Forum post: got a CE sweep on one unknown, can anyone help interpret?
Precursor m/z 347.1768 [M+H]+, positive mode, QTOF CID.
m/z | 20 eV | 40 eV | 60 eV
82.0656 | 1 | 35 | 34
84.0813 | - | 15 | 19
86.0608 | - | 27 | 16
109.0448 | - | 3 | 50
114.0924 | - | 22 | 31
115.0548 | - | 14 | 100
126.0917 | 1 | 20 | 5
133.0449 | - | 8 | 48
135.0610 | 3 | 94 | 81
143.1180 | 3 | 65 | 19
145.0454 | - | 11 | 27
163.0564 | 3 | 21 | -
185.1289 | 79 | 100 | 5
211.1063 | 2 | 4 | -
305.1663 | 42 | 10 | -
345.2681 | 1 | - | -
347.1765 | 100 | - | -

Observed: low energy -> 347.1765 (C19H24FN2O3+) base peak; high energy -> 115.0548 (C9H7+) base peak.
Assign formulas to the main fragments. 305.1663 C17H22FN2O2+; 185.1289 C9H17N2O2+; 163.0564 C10H8FO+; 145.0454 C10H6F+; 143.1180 C7H15N2O+; 135.0610 C9H8F+; 133.0449 C9H6F+; 126.0917 C7H12NO+. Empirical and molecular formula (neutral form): C19H23FN2O3. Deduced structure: CC(=O)N1CCOC2CCN(C(=O)CC=Cc3ccccc3F)CC21.
